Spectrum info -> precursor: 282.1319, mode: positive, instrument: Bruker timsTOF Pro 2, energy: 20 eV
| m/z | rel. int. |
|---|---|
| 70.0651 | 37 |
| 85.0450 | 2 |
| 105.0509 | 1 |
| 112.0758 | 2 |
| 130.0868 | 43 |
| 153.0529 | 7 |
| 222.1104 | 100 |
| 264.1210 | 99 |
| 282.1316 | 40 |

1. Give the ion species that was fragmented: [M+H]+
2. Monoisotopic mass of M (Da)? 281.1239
3. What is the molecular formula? C12H18F3NO3
4. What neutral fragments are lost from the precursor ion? H2O (water) to 264.1210; C2H4O2 (acetic acid) to 222.1104
5. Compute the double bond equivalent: 3
6. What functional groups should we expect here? carboxylic acid, amide, pyrrolidine, trifluoromethyl
7. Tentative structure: CC(C)(CC(=O)N1CCCC1CC(=O)O)C(F)(F)F
8. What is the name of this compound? 2-[1-(4,4,4-trifluoro-3,3-dimethylbutanoyl)pyrrolidin-2-yl]acetic acid
